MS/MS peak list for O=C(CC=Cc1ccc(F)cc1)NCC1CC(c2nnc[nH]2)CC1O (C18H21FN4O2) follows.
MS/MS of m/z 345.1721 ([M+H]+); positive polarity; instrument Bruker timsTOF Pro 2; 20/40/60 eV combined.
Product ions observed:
dominant, 30-100%:
148.0881 327.1619 [C18H20FN4O+]
intermediate, 5-30%:
109.0458 [C7H6F+] 115.0553 120.0569 135.0618 [C9H8F+] 165.1147 345.1734 [C18H22FN4O2+]
